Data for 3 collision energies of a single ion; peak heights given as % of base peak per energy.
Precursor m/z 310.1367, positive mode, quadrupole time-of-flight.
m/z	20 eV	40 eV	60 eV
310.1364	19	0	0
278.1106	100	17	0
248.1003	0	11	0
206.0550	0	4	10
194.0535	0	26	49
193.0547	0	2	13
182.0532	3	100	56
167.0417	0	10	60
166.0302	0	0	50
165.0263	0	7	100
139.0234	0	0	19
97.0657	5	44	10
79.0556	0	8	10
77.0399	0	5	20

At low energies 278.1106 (C14H14F2N3O+) dominates the spectrum; 165.0263 (C8H3F2N2+) does so at high energies.
Which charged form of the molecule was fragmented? [M+H]+
Assign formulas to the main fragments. 278.1106 C14H14F2N3O+; 248.1003 C13H12F2N3+; 206.0550 C10H6F2N3+; 194.0535 C9H6F2N3+; 182.0532 C8H6F2N3+; 167.0417 C8H5F2N2+; 165.0263 C8H3F2N2+; 97.0657 C6H9O+
Based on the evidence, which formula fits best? C15H17F2N3O2
Deduced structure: Fc1cc2ncnc(NCC3(OC)CCOCC3)c2cc1F
